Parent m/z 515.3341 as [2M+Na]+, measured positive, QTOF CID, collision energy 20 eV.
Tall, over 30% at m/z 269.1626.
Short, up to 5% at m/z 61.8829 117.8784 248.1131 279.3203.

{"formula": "C15H22N2O"}
